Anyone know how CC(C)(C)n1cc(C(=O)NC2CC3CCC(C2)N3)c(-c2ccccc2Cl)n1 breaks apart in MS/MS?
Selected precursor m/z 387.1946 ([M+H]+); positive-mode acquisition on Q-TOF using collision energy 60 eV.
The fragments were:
77.0390 2
91.0545 3
149.0161 3
150.0114 6
178.0064 17
179.0378 4
205.0170 100
222.0440 4
CCS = 200.5
